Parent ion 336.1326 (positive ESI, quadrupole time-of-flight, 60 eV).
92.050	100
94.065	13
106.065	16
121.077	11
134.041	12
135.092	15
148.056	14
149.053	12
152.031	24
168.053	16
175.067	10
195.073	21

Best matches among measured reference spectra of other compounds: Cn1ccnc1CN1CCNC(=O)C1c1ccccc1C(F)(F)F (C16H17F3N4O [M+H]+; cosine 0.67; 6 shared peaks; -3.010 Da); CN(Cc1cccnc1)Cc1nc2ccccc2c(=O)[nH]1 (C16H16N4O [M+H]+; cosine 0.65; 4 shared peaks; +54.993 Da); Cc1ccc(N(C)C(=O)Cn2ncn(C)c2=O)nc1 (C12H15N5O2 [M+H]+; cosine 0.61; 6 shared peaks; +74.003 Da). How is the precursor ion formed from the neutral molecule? [M+H]+. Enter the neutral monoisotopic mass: 335.1245. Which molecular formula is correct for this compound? C17H16F3N3O. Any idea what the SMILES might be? O=C1NCCN(Cc2ccccn2)C1c1ccccc1C(F)(F)F.
